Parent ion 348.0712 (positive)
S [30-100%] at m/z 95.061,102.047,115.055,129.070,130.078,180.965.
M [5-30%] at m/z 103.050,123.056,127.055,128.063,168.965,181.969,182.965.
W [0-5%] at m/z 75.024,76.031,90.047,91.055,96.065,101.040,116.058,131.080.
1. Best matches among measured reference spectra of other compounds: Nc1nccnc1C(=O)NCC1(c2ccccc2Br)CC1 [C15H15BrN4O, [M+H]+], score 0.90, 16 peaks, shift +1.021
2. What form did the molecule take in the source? [M+H]+
3. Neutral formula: C16H18BrN3O
4. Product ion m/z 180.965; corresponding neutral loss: C8H13N3O
5. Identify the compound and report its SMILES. Cc1cc(CC(=O)NC2(c3ccc(Br)cc3)CCC2)n[nH]1
6. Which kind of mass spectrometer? Bruker timsTOF Pro 2
7. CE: 60 eV
8. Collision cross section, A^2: 238.9
